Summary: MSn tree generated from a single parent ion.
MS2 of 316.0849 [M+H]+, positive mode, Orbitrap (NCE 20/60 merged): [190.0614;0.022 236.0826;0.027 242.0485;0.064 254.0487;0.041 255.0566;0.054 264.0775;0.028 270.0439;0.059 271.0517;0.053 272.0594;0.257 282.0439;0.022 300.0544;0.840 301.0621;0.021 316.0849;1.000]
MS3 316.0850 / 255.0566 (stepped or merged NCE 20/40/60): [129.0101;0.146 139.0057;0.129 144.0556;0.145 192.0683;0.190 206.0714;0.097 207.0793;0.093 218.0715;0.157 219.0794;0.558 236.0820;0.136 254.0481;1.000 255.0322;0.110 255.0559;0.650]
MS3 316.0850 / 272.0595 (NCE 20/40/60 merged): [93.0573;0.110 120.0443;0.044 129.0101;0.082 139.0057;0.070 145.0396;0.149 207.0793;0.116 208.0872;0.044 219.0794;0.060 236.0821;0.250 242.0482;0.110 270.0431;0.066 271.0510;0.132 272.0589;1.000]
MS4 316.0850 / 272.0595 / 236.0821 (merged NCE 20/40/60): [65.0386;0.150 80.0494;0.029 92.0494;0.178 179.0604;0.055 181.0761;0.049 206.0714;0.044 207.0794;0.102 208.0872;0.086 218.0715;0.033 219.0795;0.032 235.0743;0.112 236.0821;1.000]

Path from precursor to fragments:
C16H15ClN3O2+, minus C2H4O gives C14H11ClN3O+, minus ClH gives C14H10N3O+
Formula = C16H14ClN3O2
Class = Diazanaphthalenes / Benzodiazines
Smiles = COc1cc2ncnc(Nc3cccc(Cl)c3)c2cc1OC
Name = Tyrphostin
